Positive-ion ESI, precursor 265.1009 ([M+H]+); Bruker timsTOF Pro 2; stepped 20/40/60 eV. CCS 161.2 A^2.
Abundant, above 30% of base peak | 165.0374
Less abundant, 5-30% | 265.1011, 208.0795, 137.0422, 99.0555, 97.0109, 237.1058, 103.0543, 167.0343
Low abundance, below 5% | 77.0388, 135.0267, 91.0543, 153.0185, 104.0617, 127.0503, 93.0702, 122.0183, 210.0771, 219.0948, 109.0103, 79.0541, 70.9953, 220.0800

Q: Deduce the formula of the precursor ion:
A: C13H17N2O2S+
Q: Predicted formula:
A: C13H16N2O2S
Q: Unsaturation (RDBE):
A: 7
Q: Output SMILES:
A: O=C1CN(C(=O)c2csc3c2CCCC3)CCN1
